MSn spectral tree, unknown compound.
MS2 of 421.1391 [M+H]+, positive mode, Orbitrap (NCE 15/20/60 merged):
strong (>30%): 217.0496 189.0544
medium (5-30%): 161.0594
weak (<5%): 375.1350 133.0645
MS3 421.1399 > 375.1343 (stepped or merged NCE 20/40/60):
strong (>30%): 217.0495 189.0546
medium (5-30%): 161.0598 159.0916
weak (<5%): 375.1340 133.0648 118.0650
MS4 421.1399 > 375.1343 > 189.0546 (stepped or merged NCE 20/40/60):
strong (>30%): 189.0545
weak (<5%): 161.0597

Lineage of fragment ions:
C23H21N2O6+ -(CH2O2)-> C22H19N2O4+ -(C11H10N2O)-> C11H9O3+
{"formula": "C23H20N2O6", "name": "EiM07-20340", "smiles": "Cc1c(CC(=O)NC(Cc2c[nH]c3ccccc23)C(=O)O)c(=O)oc2cc(O)ccc12"}
